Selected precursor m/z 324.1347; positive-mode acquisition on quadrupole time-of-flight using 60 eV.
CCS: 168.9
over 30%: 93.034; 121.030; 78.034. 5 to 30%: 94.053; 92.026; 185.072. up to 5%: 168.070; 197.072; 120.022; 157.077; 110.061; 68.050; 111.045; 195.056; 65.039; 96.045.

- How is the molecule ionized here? [M+H]+
- Best-fit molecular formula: C18H17N3O3
- Structure, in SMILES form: c1(C(=O)Nc2ccccn2)cccc(OCc2c(C)noc2C)c1
